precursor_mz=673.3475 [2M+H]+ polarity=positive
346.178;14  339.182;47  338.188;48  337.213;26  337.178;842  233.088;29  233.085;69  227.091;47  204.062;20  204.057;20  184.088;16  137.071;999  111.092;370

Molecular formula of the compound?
C18H20N6O
How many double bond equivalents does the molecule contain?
12
Which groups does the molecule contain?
amide, benzene ring, pyrazole
Give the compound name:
N-[3-(3-cyclopropyl-1H-1,2,4-triazol-5-yl)phenyl]-1,3,5-trimethyl-1H-pyrazole-4-carboxamide
What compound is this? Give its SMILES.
Cc1nn(C)c(C)c1C(=O)Nc1cccc(-c2nc(C3CC3)n[nH]2)c1
Which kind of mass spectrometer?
Bruker timsTOF Pro 2
Which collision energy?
60 eV
Collision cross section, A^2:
266.0
